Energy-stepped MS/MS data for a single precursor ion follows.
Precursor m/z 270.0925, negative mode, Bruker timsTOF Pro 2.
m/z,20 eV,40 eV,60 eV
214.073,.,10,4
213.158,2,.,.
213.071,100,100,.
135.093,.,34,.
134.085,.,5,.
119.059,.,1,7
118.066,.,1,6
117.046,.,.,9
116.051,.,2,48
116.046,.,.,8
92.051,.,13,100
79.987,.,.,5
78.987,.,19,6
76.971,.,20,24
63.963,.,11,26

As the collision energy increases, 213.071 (C9H13N2O2S-) gives way to 92.051 (C6H6N-) as the dominant ion.
Question: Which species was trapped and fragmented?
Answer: [M-H]-
Question: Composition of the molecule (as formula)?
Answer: C11H17N3O3S
Question: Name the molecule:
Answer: 1-[1-(2-methanesulfonamidophenyl)ethyl]-3-methylurea
Question: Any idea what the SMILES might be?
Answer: CNC(=O)NC(C)c1ccccc1NS(C)(=O)=O
